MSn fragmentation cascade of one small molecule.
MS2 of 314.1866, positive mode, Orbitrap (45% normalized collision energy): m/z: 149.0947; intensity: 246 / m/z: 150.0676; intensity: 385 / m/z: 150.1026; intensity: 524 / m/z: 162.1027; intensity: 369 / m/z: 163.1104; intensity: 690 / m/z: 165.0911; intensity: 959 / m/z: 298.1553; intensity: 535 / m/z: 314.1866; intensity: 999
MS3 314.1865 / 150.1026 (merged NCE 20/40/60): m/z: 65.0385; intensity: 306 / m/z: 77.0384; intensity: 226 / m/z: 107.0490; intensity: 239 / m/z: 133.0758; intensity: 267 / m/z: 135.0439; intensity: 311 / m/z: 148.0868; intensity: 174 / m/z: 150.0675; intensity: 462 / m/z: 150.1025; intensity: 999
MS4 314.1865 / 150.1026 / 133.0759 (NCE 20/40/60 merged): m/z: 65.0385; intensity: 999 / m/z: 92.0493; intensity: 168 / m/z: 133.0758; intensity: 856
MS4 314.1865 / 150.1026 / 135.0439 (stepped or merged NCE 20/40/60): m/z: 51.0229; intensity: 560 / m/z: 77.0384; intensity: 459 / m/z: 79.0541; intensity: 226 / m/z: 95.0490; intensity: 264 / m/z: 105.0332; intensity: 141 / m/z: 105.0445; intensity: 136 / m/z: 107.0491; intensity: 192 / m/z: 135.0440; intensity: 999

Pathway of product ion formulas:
C18H24N3O2+, minus C10H12O2 gives C8H12N3+, minus H3N gives C8H9N2+
1. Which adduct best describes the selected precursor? [M+H]+
2. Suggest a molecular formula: C18H23N3O2
3. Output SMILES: COc1ccc(CCNc2nc(C)nc3c2CCC3)cc1OC
